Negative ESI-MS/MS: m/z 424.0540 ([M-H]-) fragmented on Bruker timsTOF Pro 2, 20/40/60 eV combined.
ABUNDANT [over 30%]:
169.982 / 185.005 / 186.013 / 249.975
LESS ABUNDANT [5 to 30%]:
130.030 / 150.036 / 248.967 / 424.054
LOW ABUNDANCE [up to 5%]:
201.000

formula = C18H17ClFN3O4S
smiles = CC(=O)Nc1cc(F)c(S(=O)(=O)N2c3ccccc3NC(=O)C2(C)C)cc1Cl
